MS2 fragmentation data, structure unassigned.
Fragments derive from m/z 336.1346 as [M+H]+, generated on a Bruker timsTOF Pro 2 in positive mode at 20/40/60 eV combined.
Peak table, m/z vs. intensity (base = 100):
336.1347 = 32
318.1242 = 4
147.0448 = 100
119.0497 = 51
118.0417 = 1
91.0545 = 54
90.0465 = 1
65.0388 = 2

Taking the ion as [M+H]+, the neutral mass is 336.1346 - 1.0073 = 335.1273 Da.
A 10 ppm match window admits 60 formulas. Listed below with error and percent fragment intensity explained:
C19H17N3O3 +1.0 ppm, 100%
C12H17N9OS -1.1 ppm, 100%
C9H15F2N9O3 +2.2 ppm, 100%
Result: C19H17N3O3 (+1.0 ppm, RDBE 13). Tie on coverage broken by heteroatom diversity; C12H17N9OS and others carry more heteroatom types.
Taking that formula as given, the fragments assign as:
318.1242 C19H16N3O2+, loss of water (H2O)
147.0448 C9H7O2+, loss of C10H11N3O
119.0497 C8H7O+, loss of C11H11N3O2
91.0545 C7H7+, loss of C12H11N3O3; benzyl/tropylium
The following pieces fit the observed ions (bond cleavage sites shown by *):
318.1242 *Cc1ccc(C(=O)N(C)Cc2nc3ccccc3c(=O)[nH]2)cc1C*
147.0448 *C(=O)c1ccc2c(c1)COC2
119.0497 *c1ccc2c(c1)COC2
Assigned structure c12ccccc1c(=O)[nH]c(CN(C)C(=O)c1ccc3c(c1)COC3)n2; molecular formula C19H17N3O3.
